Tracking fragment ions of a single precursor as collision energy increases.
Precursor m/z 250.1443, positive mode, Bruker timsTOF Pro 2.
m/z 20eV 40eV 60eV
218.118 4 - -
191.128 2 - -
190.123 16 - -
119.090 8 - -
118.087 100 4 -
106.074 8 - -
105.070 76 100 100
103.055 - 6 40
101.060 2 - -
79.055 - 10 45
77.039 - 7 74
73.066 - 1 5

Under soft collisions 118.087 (C5H12NO2+) leads; under hard collisions 105.070 (C8H9+) leads.
adduct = [M+H]+
fragments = 190.123 C12H16NO+; 118.087 C5H12NO2+; 105.070 C8H9+; 103.055 C8H7+; 79.055 C6H7+; 77.039 C6H5+
formula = C14H19NO3
smiles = COC(=O)C(C)(C)NC(=O)Cc1ccccc1C
